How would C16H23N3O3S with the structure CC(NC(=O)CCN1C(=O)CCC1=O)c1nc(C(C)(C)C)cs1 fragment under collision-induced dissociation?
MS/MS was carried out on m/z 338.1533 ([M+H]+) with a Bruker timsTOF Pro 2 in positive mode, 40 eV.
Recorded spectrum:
Tall:
168.085 [C9H14NS+]
Medium:
153.061 [C8H11NS+]	152.053 [C8H10NS+]	154.054
Ion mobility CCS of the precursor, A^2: 177.8
